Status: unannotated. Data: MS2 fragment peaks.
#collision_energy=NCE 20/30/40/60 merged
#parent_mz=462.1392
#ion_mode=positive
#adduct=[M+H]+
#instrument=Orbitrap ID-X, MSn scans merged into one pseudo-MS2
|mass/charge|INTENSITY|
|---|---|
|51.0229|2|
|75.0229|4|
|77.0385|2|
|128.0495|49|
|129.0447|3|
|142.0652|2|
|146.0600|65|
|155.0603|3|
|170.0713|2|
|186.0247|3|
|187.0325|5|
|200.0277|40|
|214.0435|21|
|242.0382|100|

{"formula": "C24H20FN5O2S", "smiles": "c12cc(F)ccc1onc2C1CCN(C(=O)CSc2nnc3ccc4ccccc4n23)CC1"}
